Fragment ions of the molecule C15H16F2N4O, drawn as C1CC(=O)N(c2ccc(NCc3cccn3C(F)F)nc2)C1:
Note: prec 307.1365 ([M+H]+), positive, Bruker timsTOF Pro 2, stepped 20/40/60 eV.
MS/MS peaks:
190.0984: 100 = C10H12N3O+ | 130.0469: 40 = C6H6F2N+ | 80.0496: 27 = C5H6N+ | 161.0714: 14 = C9H9N2O+ | 287.1310: 5 = C15H16FN4O+ | 307.1364: 4 = C15H17F2N4O+ | 240.1134: 3 = C14H14N3O+ | 208.0890: 3 | 267.1246: 3 = C15H15N4O+ | 105.0451: 2 = C6H5N2+
